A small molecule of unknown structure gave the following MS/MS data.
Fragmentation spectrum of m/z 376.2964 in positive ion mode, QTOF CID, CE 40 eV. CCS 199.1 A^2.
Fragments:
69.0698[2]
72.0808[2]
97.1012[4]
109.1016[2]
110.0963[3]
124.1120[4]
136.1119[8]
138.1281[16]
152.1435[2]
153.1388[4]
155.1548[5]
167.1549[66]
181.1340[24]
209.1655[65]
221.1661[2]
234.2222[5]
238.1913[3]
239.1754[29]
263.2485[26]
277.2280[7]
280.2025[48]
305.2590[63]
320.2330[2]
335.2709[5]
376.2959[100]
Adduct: [M+H]+
Fragments: 305.2590 C19H33N2O+, 209.1655 C12H21N2O+, 167.1549 C10H19N2+
Formula: C22H37N3O2
Smiles: CC(=O)N1CC(C(=O)N2CC3(CCN(CC4CC(C)(C)C4)CC3)CC2C)C1
